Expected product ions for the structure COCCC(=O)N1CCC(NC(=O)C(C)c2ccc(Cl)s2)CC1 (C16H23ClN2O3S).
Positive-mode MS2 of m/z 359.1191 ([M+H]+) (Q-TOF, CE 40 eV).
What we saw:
# 30-100%
84.081 [C5H10N+], 144.988 [C6H6ClS+]
# 5-30%
127.087 [C6H11N2O+], 138.092 [C8H12NO+], 256.057 [C12H15ClNOS+], 273.083 [C12H18ClN2OS+], 327.093 [C15H20ClN2O2S+]
# 0-5%
82.066 [C5H8N+], 101.108 [C5H13N2+], 110.019 [C6H6S+], 190.009 [C7H9ClNOS+], 299.062 [C13H16ClN2O2S+]
